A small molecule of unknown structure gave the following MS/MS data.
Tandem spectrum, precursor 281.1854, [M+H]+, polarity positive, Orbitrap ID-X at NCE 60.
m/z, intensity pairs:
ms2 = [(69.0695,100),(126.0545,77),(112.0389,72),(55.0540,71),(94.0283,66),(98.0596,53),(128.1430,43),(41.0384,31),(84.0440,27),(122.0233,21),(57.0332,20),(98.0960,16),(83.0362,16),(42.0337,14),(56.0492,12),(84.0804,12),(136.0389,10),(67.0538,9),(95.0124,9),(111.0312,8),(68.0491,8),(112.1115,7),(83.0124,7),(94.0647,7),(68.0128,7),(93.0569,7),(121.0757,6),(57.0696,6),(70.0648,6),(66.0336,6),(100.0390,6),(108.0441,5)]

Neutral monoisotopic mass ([M+H]+): 281.1854 - 1.0073 = 280.1781 Da
A 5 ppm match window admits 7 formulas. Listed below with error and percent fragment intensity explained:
C9H25N6O2P +1.7 ppm, 61%
C15H24N2O3 -2.0 ppm, 100%
C8H21FN8O2 +3.5 ppm, 62%
Formula C15H24N2O3 matches the most product ion signal (-2.0 ppm, 5 rings plus double bonds).
Main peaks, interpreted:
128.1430 C8H18N+, loss of C7H7NO3
126.0545 C6H8NO2+, loss of C9H17NO
112.0389 C5H6NO2+, loss of C10H19NO
98.0596 C5H8NO+, loss of C10H17NO2
94.0283 C5H4NO+, loss of C10H21NO2
84.0440 C4H6NO+, loss of C11H19NO2
69.0695 C5H9+, loss of C10H16N2O3
55.0540 C4H7+, loss of C11H18N2O3
41.0384 C3H5+, loss of C12H20N2O3
Spectrum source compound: CCC1CCCN(C(=O)CCc2cc(OC)no2)CC1, C15H24N2O3.
